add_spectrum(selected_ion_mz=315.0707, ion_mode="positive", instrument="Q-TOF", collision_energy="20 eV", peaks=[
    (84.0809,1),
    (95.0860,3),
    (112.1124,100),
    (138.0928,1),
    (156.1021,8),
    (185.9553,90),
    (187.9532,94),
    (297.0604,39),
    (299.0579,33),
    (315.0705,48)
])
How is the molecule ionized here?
[M+H]+
Best-fit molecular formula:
C13H19BrN2O2
Key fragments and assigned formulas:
297.0604 C13H18BrN2O+, 185.9553 C6H5BrNO+, 112.1124 C7H14N+
Translate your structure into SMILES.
CC(O)C1CCCCN1C(=O)c1cc(Br)cn1C
